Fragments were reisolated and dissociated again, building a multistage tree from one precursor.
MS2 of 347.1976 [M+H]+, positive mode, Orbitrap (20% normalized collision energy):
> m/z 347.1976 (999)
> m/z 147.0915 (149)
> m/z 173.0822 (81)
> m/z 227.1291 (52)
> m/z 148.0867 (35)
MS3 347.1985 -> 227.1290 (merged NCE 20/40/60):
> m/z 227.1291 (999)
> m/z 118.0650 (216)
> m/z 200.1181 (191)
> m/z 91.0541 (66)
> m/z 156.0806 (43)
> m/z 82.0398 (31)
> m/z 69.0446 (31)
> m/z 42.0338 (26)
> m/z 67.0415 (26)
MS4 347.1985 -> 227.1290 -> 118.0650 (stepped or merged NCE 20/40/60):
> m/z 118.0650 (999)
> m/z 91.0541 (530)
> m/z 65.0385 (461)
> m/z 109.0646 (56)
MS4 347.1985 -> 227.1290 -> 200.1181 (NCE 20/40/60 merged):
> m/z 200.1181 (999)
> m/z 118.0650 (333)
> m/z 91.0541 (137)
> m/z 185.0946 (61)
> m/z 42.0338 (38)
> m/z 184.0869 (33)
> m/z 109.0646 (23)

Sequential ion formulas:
C20H23N6+ -(C7H8N2)-> C13H15N4+ -(C5H7N3)-> C8H8N+
C20H23N6+ -(C7H8N2)-> C13H15N4+ -(CHN)-> C12H14N3+
1. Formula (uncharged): C20H22N6
2. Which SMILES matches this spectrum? Cc1cccc(-c2nnc(C)c(N3CCN(c4ccccn4)CC3)n2)c1
3. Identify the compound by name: 6-METHYL-3-(3-METHYLPHENYL)-5-[4-(PYRIDIN-2-YL)PIPERAZIN-1-YL]-1,2,4-TRIAZINE
